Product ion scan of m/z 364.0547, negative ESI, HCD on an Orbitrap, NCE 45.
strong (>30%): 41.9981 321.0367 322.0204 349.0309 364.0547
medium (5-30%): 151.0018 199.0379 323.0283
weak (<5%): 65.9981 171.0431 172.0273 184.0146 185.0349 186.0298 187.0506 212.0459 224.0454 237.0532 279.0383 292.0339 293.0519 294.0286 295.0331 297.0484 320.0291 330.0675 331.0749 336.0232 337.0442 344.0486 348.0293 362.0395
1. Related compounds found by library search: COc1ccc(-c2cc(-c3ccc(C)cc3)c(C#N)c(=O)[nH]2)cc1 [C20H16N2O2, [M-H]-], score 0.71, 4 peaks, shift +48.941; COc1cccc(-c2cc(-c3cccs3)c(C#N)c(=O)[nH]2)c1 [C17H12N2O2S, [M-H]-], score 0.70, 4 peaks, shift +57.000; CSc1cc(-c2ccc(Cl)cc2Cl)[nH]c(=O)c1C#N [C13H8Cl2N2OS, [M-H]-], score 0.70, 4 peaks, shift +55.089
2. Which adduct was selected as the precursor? [M-H]-
3. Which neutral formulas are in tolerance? C14H12F5N3OS (-0.4 ppm), C14H15N5O3S2 (+0.9 ppm), C11H22ClFNO5PS (-2.5 ppm), C19H12FN3O2S (-4.0 ppm), C13H10F2N7O2P (+5.0 ppm); 71 CHNOPSFCl formulas within 5 ppm
4. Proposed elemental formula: C19H12FN3O2S
5. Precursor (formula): C19H11FN3O2S-
6. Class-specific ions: 41.9981 = cyanate
7. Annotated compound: Afizagabar
8. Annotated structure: CC1=NN=C(c2cc3c(F)cccc3s2)c2cc3oc(=O)[nH]c3cc2C1
